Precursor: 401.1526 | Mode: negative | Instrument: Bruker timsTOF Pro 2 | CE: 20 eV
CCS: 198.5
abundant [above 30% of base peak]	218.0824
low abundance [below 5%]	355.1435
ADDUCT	[M+HCOO]-
FORMULA	C20H21FN2O3
SMILES	c1ccc(CNC(=O)C2CC(=O)N(c3ccc(C)cc3F)C2)cc1CO
